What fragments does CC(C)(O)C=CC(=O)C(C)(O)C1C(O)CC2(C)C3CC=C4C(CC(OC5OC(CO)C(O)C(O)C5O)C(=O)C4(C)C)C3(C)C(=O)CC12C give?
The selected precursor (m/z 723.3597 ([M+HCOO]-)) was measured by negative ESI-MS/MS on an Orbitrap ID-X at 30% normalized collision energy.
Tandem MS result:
[59.0135, 0.61] (C2H3O2-)
[71.0135, 0.62] (C3H3O2-)
[73.0291, 0.17] (C3H5O2-)
[87.0084, 1.00] (C3H3O3-)
[89.0241, 0.63] (C3H5O3-)
[99.0086, 0.14] (C4H3O3-)
[101.0241, 0.77] (C4H5O3-)
[111.0084, 0.13] (C5H3O3-)
[113.0241, 0.48] (C5H5O3-)
[119.0347, 0.48] (C4H7O4-)
[129.0191, 0.20] (C5H5O4-)
[153.0916, 0.12] (C9H13O2-)
[159.0295, 0.23] (C6H7O5-)
[161.0453, 0.60] (C6H9O5-)
[165.0916, 0.21] (C10H13O2-)
[179.0555, 0.19] (C6H11O6-)
[191.1068, 0.20] (C12H15O2-)
[343.1895, 0.17] (C21H27O4-)
[413.2321, 0.31] (C25H33O5-)
[505.2429, 0.12] (C27H37O9-)
